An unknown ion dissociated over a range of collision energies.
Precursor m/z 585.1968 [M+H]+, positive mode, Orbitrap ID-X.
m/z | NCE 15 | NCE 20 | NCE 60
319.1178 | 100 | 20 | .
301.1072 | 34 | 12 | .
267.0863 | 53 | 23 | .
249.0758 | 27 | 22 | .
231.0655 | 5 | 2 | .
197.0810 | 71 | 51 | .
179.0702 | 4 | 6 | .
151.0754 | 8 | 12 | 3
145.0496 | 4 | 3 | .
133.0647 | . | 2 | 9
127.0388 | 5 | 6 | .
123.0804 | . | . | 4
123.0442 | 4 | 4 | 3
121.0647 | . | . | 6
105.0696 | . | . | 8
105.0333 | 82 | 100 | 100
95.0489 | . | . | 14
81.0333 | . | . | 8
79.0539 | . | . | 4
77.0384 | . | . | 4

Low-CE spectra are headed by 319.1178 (C17H19O6+); high-CE spectra are headed by 105.0333 (C7H5O+).
Give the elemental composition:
C30H32O12
What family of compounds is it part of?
Prenol lipids / Terpene glycosides
Biosynthetic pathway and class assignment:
Terpenoids; Monoterpenoids
Can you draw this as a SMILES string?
CC12CC3(O)OC(O1)C1(COC(=O)c4ccccc4)C3CC21OC1OC(COC(=O)c2ccccc2)C(O)C(O)C1O
Which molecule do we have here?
Benzoylpaeoniflorin
